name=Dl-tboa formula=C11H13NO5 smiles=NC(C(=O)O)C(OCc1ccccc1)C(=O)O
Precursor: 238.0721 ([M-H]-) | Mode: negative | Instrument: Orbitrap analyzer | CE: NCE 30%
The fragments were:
86.0243   100% <C3H4NO2->
107.0499   6% <C7H7O->
